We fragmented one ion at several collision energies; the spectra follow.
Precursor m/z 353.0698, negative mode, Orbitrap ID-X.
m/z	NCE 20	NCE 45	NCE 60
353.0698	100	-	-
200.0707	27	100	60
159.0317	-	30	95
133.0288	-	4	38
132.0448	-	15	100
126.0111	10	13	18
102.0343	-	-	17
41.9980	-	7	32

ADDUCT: [M-H]-
FRAGMENTS: 126.0111 C6H5ClN-, 102.0343 C7H4N-, 41.9980 CNO-
FORMULA: C19H15ClN2O3
SMILES: O=C(Nc1cccc(Cl)c1)c1oc2ccccc2c1NC(=O)C1CC1
